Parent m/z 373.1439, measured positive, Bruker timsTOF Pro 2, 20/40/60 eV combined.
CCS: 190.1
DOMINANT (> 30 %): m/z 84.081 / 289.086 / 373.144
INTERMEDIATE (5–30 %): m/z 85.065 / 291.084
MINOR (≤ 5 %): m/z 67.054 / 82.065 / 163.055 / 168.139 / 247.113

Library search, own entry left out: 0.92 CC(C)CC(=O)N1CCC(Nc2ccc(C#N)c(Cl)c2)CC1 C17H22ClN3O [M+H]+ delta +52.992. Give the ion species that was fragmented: [M+H]+. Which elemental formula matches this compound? C16H24N2O6S. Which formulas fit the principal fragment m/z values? 289.086 C11H17N2O5S+; 168.139 C10H18NO+; 85.065 C5H9O+; 84.081 C5H10N+. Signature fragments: 84.081 = tetrahydropyridinium (piperidine type). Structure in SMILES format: COC(=O)c1coc(S(=O)(=O)NC2CCN(C(=O)CC(C)C)CC2)c1.
